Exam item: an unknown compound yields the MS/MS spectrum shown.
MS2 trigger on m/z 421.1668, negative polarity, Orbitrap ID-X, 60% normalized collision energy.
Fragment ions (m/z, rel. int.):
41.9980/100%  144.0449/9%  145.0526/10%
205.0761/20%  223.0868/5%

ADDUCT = [M-H]-
FORMULA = C26H22N4O2
SMILES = COc1ccc2[nH]cc(CCNC(=O)c3cc(-c4ccccn4)nc4ccccc34)c2c1
NAME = N-[2-(5-METHOXY-1H-INDOL-3-YL)ETHYL]-2-(PYRIDIN-2-YL)QUINOLINE-4-CARBOXAMIDE
